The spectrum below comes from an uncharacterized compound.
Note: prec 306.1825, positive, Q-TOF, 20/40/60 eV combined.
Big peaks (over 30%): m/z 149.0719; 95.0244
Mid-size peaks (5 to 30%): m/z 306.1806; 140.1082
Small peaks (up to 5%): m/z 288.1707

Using [M+H]+, the arithmetic 306.1825 - 1.0073 gives 305.1752 Da for M.
Elemental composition C16H23N3O3 (+4.2 ppm, RDBE 7), picked from 18 formulas within 10 ppm.
Main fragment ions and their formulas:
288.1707 C16H22N3O2+, loss of water (H2O)
149.0719 C8H9N2O+, loss of C8H15NO2
140.1082 C8H14NO+, loss of C8H10N2O2
95.0244 C4H3N2O+, loss of C12H21NO2
Fragments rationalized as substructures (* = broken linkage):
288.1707 *C1CC(NC(=O)c2cnn(CC3CC3)c2)C12CCOCC2
149.0719 *C(=O)c1cnn(CC2CC2)c1
140.1082 *NC1CC(*)C12CCOCC2
95.0244 *C(=O)c1cnn(*)c1
Hence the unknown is O=C(NC1CC(O)C12CCOCC2)c1cnn(CC2CC2)c1, corresponding to C16H23N3O3.
This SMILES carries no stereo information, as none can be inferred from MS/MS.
